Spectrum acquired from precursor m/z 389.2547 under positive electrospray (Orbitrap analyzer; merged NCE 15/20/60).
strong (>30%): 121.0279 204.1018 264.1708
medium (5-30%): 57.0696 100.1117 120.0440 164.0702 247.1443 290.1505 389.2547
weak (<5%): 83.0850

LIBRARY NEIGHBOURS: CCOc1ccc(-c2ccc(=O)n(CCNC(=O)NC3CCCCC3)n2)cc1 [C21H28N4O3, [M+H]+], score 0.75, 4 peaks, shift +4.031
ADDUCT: [M+H]+
NEUTRAL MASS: 388.2474
CANDIDATE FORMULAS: C21H32N4O3 (0.0 ppm), C11H30F2N10O3 (+1.0 ppm), C16H33ClN8O (+2.2 ppm), C15H33N8O2P (+2.6 ppm), C16H32F4N4O2 (+3.3 ppm); 20 CHNOPSFCl formulas within 5 ppm
FORMULA: C21H32N4O3
DIAGNOSTIC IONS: 57.0696 = butyl cation
GROUPS: amide; urea; benzene ring
SMILES: CC(C)(C)C(=O)Nc1ccc(C(=O)NCCNC(=O)NC2CCCCC2)cc1
